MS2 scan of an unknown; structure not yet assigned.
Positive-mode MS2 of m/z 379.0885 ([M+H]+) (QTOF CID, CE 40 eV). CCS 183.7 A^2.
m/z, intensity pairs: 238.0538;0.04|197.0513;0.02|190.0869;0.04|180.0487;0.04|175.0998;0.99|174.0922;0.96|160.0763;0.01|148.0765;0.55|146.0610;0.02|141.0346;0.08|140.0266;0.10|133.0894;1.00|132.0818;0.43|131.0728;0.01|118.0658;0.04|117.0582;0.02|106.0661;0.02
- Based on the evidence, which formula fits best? C18H19ClN2O3S
- Translate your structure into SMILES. c1(C)ccc(Cl)cc1NS(=O)(=O)c1ccc2c(c1)CCCN2C(C)=O
